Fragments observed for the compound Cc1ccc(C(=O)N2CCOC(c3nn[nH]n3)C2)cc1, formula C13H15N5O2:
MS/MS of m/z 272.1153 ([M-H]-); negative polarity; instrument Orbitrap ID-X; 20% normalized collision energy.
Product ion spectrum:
42.0093,0.09
135.0446,0.31
186.0917,0.12 <C12H12NO->
272.1146,1.00 <C13H14N5O2->
